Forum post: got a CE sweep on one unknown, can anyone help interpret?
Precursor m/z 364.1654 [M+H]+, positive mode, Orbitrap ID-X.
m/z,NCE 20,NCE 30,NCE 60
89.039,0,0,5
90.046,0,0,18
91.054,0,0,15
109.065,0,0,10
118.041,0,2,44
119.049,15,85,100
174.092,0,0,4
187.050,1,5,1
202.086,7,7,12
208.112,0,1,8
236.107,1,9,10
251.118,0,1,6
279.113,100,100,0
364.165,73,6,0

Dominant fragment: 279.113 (C17H15N2O2+) at low energy, 119.049 (C8H7O+) at high energy.
Formula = C21H21N3O3
Smiles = O=C(Nc1ccc2c(c1)C(=O)NCC2)c1ccc(CN2CCCC2=O)cc1
